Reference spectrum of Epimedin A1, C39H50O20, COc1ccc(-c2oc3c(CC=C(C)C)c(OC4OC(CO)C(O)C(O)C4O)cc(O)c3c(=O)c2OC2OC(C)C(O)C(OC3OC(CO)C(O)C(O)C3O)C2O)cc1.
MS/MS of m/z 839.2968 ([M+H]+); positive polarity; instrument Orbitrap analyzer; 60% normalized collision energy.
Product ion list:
57.0331 33 C3H5O+
61.0280 37 C2H5O2+
69.0330 90 C4H5O+
81.0330 40 C5H5O+
85.0278 293 C4H5O2+
97.0278 85 C5H5O2+
313.0707 999
369.1327 83 C21H21O6+
